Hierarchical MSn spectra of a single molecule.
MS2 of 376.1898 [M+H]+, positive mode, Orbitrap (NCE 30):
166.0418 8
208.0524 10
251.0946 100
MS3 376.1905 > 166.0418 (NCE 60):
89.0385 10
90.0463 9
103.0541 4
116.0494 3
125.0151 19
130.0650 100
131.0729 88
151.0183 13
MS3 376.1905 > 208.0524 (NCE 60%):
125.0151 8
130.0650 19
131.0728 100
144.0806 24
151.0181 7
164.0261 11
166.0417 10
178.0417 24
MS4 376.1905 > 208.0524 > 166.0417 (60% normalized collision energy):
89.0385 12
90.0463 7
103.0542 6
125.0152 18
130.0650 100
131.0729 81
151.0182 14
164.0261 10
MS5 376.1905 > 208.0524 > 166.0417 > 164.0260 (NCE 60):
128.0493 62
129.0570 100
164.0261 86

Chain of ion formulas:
C19H27ClN5O+ -(C10H18N4O)-> C9H9ClN+
C19H27ClN5O+ -(C8H16N4)-> C11H11ClNO+ -(C2H2O)-> C9H9ClN+ -(H2)-> C9H7ClN+
Based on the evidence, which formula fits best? C19H26ClN5O. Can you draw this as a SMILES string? CC(C)Cn1ncnc1CN1CC(CC(=O)N(C)C)c2cc(Cl)ccc21.
